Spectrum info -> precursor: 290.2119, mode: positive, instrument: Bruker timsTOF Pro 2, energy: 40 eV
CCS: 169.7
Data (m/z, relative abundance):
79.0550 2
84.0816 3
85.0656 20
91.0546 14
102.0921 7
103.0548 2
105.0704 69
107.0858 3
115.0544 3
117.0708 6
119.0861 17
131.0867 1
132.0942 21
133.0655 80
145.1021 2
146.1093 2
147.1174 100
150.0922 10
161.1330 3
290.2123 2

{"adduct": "[M+H]+", "formula": "C18H27NO2", "groups": "amide, benzene ring", "smiles": "CC1(NC(=O)CCc2ccc(C(C)(C)C)cc2)CCOC1"}
